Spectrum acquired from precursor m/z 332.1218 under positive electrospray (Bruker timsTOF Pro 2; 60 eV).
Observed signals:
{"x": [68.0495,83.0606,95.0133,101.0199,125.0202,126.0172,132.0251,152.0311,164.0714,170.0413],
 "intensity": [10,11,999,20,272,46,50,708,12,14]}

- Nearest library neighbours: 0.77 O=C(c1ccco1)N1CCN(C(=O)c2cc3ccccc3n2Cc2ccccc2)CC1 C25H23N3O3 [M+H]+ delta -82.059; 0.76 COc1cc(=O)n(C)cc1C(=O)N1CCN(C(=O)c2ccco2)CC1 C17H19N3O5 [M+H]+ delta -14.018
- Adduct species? [M+H]+
- Formulas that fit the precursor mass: C17H15F2N3O2 (+3.9 ppm), C12H15F6N3O (+7.8 ppm), C10H20F3N5S2 (+10.0 ppm); 59 CHNOPSFCl formulas within 10 ppm
- Molecular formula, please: C17H15F2N3O2
- Number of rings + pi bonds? 11
- What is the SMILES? C(c1cc(C#N)c(F)cc1F)N1CCN(C(=O)c2ccco2)CC1
